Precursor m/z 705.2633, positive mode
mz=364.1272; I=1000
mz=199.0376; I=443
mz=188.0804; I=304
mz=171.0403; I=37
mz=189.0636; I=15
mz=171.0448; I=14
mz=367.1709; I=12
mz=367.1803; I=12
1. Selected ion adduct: [2M+Na]+
2. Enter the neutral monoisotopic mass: 341.1376
3. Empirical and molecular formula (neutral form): C18H19N3O4
4. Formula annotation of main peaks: 364.1272 C18H19N3NaO4+; 199.0376 C10H8NaO3+; 188.0804 C8H11N3NaO+
5. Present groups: carboxylic acid; amide; benzene ring; pyrazole
6. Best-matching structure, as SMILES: O=C(NC(C(=O)O)c1ccc2c(c1)CCO2)c1n[nH]c2c1CCCC2
7. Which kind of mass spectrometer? Bruker timsTOF Pro 2
8. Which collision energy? stepped 20/40/60 eV
9. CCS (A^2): 268.4
